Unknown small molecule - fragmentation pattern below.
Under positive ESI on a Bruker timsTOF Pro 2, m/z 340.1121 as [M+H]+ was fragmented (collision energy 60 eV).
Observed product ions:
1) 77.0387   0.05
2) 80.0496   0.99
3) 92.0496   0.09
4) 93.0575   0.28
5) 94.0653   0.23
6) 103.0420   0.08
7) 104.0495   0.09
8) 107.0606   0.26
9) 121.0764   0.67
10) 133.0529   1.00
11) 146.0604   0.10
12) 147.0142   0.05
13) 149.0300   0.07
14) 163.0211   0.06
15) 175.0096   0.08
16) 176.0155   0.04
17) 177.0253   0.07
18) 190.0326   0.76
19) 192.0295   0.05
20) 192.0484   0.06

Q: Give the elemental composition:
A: C18H17N3O2S
Q: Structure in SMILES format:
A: COc1ccc(-c2ncc(C(=O)N(C)Cc3ccncc3)s2)cc1
Q: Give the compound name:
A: 2-(4-methoxyphenyl)-N-methyl-N-[(pyridin-4-yl)methyl]-1,3-thiazole-5-carboxamide
